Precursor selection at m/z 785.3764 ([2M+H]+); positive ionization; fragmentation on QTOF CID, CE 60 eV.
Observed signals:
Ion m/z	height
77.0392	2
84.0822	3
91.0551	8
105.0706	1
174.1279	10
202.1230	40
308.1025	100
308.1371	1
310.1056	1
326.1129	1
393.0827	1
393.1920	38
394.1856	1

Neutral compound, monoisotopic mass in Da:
392.1848
Calculated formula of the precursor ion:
C44H49N8O6+
Note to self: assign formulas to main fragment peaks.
393.1920 C22H25N4O3+, 308.1025 C17H14N3O3+, 202.1230 C13H16NO+, 174.1279 C12H16N+, 91.0551 C7H7+
Looking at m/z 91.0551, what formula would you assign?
C7H7+
MolecularFormula:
C22H24N4O3
Unsaturation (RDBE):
13
Identified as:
3,6-dimethyl-N-{[4-(piperidine-1-carbonyl)phenyl]methyl}-[1,2]oxazolo[5,4-b]pyridine-4-carboxamide
Suggested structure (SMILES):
Cc1cc(C(=O)NCc2ccc(C(=O)N3CCCCC3)cc2)c2c(C)noc2n1
